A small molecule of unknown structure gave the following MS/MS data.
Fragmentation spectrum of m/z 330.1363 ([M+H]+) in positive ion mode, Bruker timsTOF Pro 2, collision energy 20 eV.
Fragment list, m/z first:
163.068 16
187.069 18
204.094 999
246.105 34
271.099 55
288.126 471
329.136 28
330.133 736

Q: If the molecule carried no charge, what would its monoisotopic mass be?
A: 329.1288
Q: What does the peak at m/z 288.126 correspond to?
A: C14H15FN5O+
Q: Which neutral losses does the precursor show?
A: C2H2O (ketene) to 288.126
Q: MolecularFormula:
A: C16H16FN5O2
Q: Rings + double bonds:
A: 11
Q: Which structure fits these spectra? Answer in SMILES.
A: CC(=O)NC1(c2nc(C)no2)CCN(c2ccc(F)cc2C#N)C1
